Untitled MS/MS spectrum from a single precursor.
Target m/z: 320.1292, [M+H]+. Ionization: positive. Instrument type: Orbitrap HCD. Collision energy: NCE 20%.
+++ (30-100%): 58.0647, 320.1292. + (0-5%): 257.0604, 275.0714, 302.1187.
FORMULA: C15H20F3NOS
NAME: 3-((Dimethylamino)methyl)-4-(4-(trifluoromethyl)phenyl)tetrahydro-2H-thiopyran-4-ol
SMILES: CN(C)CC1CSCCC1(O)c1ccc(C(F)(F)F)cc1
